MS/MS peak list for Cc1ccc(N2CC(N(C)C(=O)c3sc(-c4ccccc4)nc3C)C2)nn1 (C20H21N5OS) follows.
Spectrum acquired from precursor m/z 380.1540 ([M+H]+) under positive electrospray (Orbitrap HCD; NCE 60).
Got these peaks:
70.9948 10
80.0492 7 C5H6N+
93.0445 8 C5H5N2+
121.0759 11 C7H9N2+
122.0711 7 C6H8N3+
148.0868 100 C8H10N3+
174.0373 34 C10H8NS+
202.0322 24 C11H8NOS+
